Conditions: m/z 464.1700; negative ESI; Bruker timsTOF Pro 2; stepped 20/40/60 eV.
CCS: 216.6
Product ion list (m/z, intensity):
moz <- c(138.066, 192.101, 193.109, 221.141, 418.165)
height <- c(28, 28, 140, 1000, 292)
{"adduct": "[M+HCOO]-", "candidate_formulas": "C14H27ClN9O2P (+1.0 ppm), C20H26ClN5O3 (-1.5 ppm), C21H26F5NS (+2.8 ppm), C15H26ClN7O5 (+8.1 ppm); 134 CHNOPSFCl formulas within 10 ppm", "formula": "C20H26ClN5O3", "fragments": "418.165 C20H25ClN5O3-; 221.141 C11H17N4O-; 193.109 C9H13N4O-", "smiles": "CCOc1cc(NC2CCN(C(=O)NCc3ccc(Cl)cc3OC)CC2)ncn1", "name": "N-[(4-chloro-2-methoxyphenyl)methyl]-4-[(6-ethoxypyrimidin-4-yl)amino]piperidine-1-carboxamide"}
